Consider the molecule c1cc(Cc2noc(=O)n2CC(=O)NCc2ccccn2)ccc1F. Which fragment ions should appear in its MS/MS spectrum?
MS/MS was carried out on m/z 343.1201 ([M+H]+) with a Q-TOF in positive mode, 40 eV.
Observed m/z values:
92.0501 62
107.0609 6
109.0455 100
109.0770 15
124.0569 7
131.0608 25
135.0486 32
136.0559 19
149.0715 5
163.0675 23
Ion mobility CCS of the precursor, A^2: 176.0
